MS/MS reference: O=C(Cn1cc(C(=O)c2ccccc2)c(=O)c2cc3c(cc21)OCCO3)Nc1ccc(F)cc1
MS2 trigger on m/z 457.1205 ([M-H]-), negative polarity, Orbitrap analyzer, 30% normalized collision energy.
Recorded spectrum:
│ m/z │ intensità % │
│ 110.040 │ 6 │
│ 264.065 │ 15 │
│ 290.080 │ 4 │
│ 292.059 │ 16 │
│ 306.075 │ 46 │
│ 320.090 │ 100 │
│ 346.070 │ 28 │
│ 457.118 │ 4 │
